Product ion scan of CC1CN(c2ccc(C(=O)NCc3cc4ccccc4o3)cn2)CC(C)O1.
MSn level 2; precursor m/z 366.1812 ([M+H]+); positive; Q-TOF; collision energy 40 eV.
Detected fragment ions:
#         Ion m/z   Rel. Int. assignment
1         308.140   100       C18H18N3O2+
2         131.050   81        C9H7O+
3         190.098   43        C10H12N3O+
4         348.172   26        C21H22N3O2+
5         178.098   24        C9H12N3O+
6         163.087   22        C9H11N2O+
7         366.181   21        C21H24N3O3+
